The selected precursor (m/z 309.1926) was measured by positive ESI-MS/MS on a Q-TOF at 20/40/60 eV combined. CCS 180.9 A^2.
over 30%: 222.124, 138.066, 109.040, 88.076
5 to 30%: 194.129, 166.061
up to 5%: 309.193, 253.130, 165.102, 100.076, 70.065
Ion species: [M+H]+
Formula: C15H24N4O3
Propose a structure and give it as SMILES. Cc1cc(C(=O)NCC(=O)N2CCOCC2)nn1C(C)(C)C
